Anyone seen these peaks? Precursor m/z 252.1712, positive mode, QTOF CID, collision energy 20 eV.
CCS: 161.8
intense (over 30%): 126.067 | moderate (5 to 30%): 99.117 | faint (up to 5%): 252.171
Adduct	[M+H]+
Candidate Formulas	C13H21N3O2 (+2.2 ppm), C10H22FN3O3 (-2.4 ppm), C11H26NO3P (-4.4 ppm), C8H22ClN7 (+5.6 ppm); 5 CHNOPSFCl formulas within 10 ppm
Formula	C13H21N3O2
Fragments	126.067 C5H8N3O+; 99.117 C7H15+
Smiles	CCCC(CCC)C(=O)Nc1nccn(C)c1=O
